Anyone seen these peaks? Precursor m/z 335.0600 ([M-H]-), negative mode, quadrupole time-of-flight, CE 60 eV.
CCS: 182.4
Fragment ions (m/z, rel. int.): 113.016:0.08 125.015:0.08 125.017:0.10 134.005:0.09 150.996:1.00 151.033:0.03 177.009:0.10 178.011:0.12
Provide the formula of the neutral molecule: C16H14ClFN2O3. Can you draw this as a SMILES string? COC(=O)Nc1cc(NC(=O)Cc2ccc(Cl)cc2)ccc1F.
